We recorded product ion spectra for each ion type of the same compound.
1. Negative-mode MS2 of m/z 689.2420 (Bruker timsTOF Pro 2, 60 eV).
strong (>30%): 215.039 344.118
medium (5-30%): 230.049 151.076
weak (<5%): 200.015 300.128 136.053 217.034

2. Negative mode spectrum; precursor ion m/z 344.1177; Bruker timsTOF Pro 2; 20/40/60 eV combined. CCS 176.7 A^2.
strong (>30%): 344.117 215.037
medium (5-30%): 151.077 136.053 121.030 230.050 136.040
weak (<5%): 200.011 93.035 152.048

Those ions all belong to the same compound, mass 345.1246 from 689.2420 as [2M-H]-; 345.1250 from 344.1177 as [M-H]-.
1. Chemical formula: C15H23NO6S
2. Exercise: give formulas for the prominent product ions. from the [2M-H]- precursor, 344.118 C15H22NO6S-; 230.049 C9H12NO4S-; 215.039 C9H11O4S-; 151.076 C9H11O2-
3. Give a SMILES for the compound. COc1cc(C)c(S(=O)(=O)NC(C(=O)O)C(C)(C)C)cc1OC
